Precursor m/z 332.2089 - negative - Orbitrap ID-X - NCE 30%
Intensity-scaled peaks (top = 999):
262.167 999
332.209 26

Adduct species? [M-H]-. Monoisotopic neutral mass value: 333.2165. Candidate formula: C17H27N5O2. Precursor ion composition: C17H26N5O2-. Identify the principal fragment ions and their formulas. 262.167 C13H20N5O-. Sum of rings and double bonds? 7. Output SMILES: CCCC(=O)N1CCCC1C(=O)NCc1nnc2n1CCCCC2.
